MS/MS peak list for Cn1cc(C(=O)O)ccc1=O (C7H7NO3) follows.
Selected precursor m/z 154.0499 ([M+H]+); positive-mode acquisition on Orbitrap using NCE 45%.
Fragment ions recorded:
126.055=100
154.050=70
110.060=49
108.044=23
80.049=19
96.044=19
53.038=15
67.041=13
65.038=12
140.034=12
78.034=11
42.034=9
82.065=8
92.049=5
95.012=5
111.031=4
139.026=3
51.023=3
112.039=3
55.054=3
